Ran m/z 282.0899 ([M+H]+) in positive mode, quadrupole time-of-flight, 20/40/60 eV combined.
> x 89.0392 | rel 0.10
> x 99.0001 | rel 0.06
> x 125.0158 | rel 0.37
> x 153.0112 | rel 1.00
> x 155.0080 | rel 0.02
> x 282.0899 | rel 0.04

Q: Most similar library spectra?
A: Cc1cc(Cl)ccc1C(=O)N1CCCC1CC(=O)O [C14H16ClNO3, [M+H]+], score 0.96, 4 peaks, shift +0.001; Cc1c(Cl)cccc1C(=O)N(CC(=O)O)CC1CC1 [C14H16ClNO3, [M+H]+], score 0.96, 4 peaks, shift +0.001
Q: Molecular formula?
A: C14H16ClNO3
Q: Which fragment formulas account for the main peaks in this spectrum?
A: 153.0112 C8H6ClO+, 125.0158 C7H6Cl+, 89.0392 C7H5+
Q: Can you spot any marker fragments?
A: 125.0158 = chlorobenzyl
Q: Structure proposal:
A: Cc1cccc(C(=O)N(CC(=O)O)CC2CC2)c1Cl
Q: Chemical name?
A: 2-[1-(2-chloro-3-methylphenyl)-N-(cyclopropylmethyl)formamido]acetic acid
